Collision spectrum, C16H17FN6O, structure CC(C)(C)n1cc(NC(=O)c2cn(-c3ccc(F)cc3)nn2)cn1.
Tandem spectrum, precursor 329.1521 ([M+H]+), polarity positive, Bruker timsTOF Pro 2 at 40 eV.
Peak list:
       idx        m/e  rel. int. Annotation
-------------------------------------------
         1   173.0517        100
         2   201.0465         75
         3   124.0559         74
         4   149.0516         68
         5    94.0403         52    C4H4N3+
         6   162.0361         48
         7   189.0463         47
         8   147.0374         35   C8H4FN2+
         9   136.0556         30
        10   228.0575         29
        11   190.0783         27
        12   122.0404         26
        13   200.0624         26
        14   111.0476         23
        15   134.0405         21
        16   227.0745         20
        17   163.0671         20
        18    82.0402         18    C3H4N3+
        19   110.0355         17   C4H4N3O+
        20   160.0439         16
CCS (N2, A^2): 187.7
